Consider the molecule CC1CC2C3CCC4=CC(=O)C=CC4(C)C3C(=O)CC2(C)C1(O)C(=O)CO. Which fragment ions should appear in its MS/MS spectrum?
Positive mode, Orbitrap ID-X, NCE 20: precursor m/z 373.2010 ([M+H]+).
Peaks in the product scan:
HIGH [>30%]: 147.0800, 171.0801, 309.1847, 337.1794, 279.1742, 355.1898, 237.1270. MID [5-30%]: 215.1064, 161.0957, 149.0956, 319.1690, 291.1739, 153.0904, 267.1375, 311.1643, 173.0958, 211.1116, 253.1217, 159.0800, 187.0748.
